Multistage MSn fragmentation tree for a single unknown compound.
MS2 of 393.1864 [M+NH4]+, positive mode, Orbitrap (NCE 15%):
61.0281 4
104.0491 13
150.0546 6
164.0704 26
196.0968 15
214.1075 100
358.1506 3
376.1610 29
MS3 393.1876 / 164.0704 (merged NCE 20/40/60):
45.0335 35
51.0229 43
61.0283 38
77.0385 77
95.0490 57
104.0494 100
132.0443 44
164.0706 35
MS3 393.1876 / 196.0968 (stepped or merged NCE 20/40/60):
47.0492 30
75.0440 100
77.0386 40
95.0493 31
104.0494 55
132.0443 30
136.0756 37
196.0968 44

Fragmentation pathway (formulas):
C16H29N2O9+, minus C7H19NO7 gives C9H10NO2+
C16H29N2O9+, minus C6H15NO6 gives C10H14NO3+
{"formula": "C16H25NO9", "np_class": "Amino acids and Peptides > Amino acid glycosides > Cyanogenic glycosides", "name": "Simmondsin", "smiles": "C(C#N)=C1C(OC2OC(CO)C(O)C(O)C2O)CC(OC)C(OC)C1O"}
